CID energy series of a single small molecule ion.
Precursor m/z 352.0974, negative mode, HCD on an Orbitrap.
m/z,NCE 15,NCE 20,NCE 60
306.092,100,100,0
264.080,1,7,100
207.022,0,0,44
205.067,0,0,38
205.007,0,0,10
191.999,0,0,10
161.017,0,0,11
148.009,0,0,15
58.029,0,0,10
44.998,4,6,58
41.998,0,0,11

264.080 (C12H14N3O2S-) becomes the base peak at high energy, while 306.092 (C14H16N3O3S-) holds that role at low energy.
PRECURSOR_TYPE:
[M+HCOO]-
Determine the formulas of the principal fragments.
306.092 C14H16N3O3S-, 264.080 C12H14N3O2S-, 207.022 C9H7N2O2S-, 161.017 C8H5N2S-, 148.009 C7H4N2S-, 44.998 CHO2-, 41.998 CNO-
What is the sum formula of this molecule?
C14H17N3O3S
2D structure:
COC(=O)c1cnc(NCCCNC(C)=O)c2ccsc12
